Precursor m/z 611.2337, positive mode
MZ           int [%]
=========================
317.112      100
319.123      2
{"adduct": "[2M+Na]+", "formula": "C14H18N2O5", "instrument": "Bruker timsTOF Pro 2", "collision_energy": "20 eV", "ccs": "234.9"}
